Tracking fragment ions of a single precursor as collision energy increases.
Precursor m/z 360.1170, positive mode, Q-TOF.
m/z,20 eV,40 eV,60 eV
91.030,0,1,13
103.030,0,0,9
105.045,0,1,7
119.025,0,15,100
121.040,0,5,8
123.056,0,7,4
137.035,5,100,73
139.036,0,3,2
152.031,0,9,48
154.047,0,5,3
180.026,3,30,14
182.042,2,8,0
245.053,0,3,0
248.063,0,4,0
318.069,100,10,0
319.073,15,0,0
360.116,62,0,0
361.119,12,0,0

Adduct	[M+H]+
Fragments	318.069 C15H10F2N3O3+; 180.026 C9H4F2NO+; 152.031 C8H4F2N+
Formula	C18H15F2N3O3
Smiles	CC(C)Oc1ccc(NC(=O)c2cc(-c3c(F)cccc3F)no2)cn1
